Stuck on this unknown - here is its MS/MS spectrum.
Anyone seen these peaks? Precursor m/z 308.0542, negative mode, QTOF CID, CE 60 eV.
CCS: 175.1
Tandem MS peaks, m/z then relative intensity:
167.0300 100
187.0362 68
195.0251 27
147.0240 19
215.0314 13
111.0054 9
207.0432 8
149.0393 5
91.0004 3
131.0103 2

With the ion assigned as [M-H]-, the free molecule has mass 308.0542 + 1.0073 = 309.0615.
Mass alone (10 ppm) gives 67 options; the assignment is C15H10F3NO3, error +0.6 ppm, RDBE 10.
Consistent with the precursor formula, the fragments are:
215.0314 C13H5F2O-, loss of C2H4FNO2
195.0251 C13H4FO-, loss of C2H5F2NO2
187.0362 C12H5F2-, loss of C3H4FNO3
167.0300 C12H4F-, loss of C3H5F2NO3
111.0054 C6HF2-, loss of C9H8FNO3
With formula C15H10F3NO3, the structure that explains the spectrum is O=C(O)CNC(=O)c1ccc(-c2cc(F)c(F)c(F)c2)cc1.
